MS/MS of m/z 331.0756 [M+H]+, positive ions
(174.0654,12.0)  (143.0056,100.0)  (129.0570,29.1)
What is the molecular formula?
C16H12ClFN4O
Main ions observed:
174.0654 C9H8N3O+; 143.0056 C7H5ClF+
Substructures:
amide; benzene ring; pyridine; pyrazole; aryl fluoride; aryl chloride
Structure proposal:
O=C(NCc1ccc(F)c(Cl)c1)c1ccc(-n2cccn2)nc1
Instrument:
Orbitrap ID-X
CE:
45% (normalized)
